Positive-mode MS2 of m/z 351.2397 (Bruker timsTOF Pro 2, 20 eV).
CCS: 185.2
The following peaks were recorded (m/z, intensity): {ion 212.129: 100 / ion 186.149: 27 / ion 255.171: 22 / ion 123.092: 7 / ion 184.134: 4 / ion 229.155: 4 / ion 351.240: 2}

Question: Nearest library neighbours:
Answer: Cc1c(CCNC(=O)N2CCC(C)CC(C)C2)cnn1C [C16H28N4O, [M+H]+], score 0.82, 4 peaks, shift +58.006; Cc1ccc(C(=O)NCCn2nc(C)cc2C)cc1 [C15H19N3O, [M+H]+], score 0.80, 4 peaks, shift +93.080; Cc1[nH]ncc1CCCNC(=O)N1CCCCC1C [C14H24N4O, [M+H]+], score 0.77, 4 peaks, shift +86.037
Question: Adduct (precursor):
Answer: [M+H]+
Question: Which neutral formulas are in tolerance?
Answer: C18H30N4O3 (+1.8 ppm), C18H30F4N2 (-6.0 ppm), C18H33ClF2N2 (+6.8 ppm), C15H34N4O3S (-7.8 ppm), C16H29F3N4O (+8.8 ppm); 20 CHNOPSFCl formulas within 10 ppm
Question: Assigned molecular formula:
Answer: C18H30N4O3
Question: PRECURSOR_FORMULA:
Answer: C18H31N4O3+
Question: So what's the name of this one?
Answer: 1-[1-(1,5-dimethyl-1H-pyrazol-4-yl)ethyl]-3,3-bis[(oxolan-2-yl)methyl]urea
Question: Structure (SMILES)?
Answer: Cc1c(C(C)NC(=O)N(CC2CCCO2)CC2CCCO2)cnn1C
